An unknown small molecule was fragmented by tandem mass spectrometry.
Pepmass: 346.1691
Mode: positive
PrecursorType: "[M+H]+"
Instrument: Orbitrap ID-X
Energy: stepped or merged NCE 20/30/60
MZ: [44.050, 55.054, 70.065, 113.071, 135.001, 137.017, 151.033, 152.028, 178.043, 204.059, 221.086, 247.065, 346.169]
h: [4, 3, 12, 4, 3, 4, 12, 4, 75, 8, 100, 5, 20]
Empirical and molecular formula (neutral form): C17H23N5OS. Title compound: N-cyclohexyl-4-{thieno[2,3-d]pyrimidin-4-yl}piperazine-1-carboxamide. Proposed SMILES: O=C(NC1CCCCC1)N1CCN(c2ncnc3sccc23)CC1.
